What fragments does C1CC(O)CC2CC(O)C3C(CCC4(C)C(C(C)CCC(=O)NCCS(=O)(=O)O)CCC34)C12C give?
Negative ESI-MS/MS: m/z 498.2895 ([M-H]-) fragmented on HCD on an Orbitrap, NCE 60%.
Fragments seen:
strong (>30%): 498.2874
medium (5-30%): 124.0067 106.9802 79.9567
weak (<5%): 80.9646
